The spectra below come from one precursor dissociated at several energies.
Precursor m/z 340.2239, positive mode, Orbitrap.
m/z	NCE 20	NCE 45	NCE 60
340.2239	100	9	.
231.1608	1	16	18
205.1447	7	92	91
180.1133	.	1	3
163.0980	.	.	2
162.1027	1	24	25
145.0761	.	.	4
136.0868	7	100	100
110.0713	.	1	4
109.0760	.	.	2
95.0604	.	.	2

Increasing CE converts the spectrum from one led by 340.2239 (C18H26N7+) to one led by 136.0868 (C7H10N3+).
Which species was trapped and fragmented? [M+H]+
Which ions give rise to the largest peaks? 231.1608 C13H19N4+; 205.1447 C11H17N4+; 162.1027 C9H12N3+; 136.0868 C7H10N3+
Which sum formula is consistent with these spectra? C18H25N7
What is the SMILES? Cc1ccc(N2CCN(c3nc(C)cc(N4CCCC4)n3)CC2)nn1
Proposed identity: 4-methyl-2-[4-(6-methylpyridazin-3-yl)piperazin-1-yl]-6-(pyrrolidin-1-yl)pyrimidine
